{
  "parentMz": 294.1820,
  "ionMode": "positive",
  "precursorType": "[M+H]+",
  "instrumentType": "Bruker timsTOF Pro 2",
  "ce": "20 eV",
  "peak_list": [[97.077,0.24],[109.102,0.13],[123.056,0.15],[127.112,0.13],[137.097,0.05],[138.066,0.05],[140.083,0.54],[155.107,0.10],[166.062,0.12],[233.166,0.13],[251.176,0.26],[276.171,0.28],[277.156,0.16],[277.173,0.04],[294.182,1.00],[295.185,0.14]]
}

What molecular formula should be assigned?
C15H23N3O3
Proposed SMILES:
CC(C)C1OCCCC1C(=O)Nc1cc(C(N)=O)n(C)c1
